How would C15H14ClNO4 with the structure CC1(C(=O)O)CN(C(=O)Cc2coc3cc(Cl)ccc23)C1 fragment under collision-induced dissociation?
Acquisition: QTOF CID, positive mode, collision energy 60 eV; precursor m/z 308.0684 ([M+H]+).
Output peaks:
69.033 7
75.023 15
101.039 69
102.047 85
137.016 29
165.011 100
